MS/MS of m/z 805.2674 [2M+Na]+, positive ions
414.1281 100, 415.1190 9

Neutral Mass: 391.1388
Formula: C19H25N3O2S2
Precursor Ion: C38H50N6NaO4S4+
Instrument: Bruker timsTOF Pro 2
Collision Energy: 20 eV
Ccs: 273.3
